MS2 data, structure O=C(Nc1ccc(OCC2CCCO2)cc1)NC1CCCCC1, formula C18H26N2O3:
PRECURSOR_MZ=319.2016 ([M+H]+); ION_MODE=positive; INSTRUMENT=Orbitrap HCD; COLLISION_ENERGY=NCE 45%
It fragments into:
#m/z;rel_int
85.0645;1.00
67.0539;0.64
110.0597;0.60
43.0177;0.51
194.1175;0.48
153.0656;0.44
57.0696;0.39
108.0441;0.24
83.0852;0.24
55.0540;0.20
235.1443;0.12
100.1118;0.11
